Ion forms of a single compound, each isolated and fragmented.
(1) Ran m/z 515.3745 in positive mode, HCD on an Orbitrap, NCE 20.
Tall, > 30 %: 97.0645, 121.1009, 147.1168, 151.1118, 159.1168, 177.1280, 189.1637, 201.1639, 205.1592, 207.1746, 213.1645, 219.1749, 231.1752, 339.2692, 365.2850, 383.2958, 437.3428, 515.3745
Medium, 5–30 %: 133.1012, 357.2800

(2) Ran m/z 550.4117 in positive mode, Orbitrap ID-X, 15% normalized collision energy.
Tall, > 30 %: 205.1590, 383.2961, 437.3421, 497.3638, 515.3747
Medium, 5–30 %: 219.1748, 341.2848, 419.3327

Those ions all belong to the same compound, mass 532.3778 from 515.3745 as [M+H-H2O]+; 532.3779 from 550.4117 as [M+NH4]+.
Q: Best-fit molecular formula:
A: C32H52O6
Q: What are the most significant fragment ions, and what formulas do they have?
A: from the [M+NH4]+ precursor, 515.3747 C32H51O5+; 497.3638 C32H49O4+; 437.3421 C30H45O2+; 383.2961 C26H39O2+; 205.1590 C14H21O+
Q: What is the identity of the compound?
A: alisol A 24-acetate
Q: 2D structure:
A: CC(=O)OC(C(O)CC(C)C1=C2CC(O)C3C4(C)CCC(=O)C(C)(C)C4CCC3(C)C2(C)CC1)C(C)(C)O
